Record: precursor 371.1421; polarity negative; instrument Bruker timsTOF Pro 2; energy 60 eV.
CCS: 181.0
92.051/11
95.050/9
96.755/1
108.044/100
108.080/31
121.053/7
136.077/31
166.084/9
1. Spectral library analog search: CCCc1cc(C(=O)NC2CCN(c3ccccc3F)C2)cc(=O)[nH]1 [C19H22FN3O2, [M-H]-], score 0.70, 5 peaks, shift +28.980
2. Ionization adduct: [M+HCOO]-
3. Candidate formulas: C16H20F2N2O3 (-0.9 ppm), C10H21F2N6O2P (+2.2 ppm), C14H20ClFN6 (+5.2 ppm), C15H28Cl2O3 (+7.2 ppm), C16H20F6 (-9.3 ppm); 45 CHNOPSFCl formulas within 10 ppm
4. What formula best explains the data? C16H20F2N2O3
5. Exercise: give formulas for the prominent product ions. 136.077 C8H10NO-, 108.080 C7H10N-, 108.044 C6H6NO-
6. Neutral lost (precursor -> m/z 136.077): C9H11F2NO4
7. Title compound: N-{6,6-difluorobicyclo[3.1.0]hexan-3-yl}-4-(3-methyl-1,2-oxazol-5-yl)oxane-4-carboxamide
8. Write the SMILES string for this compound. Cc1cc(C2(C(=O)NC3CC4C(C3)C4(F)F)CCOCC2)on1
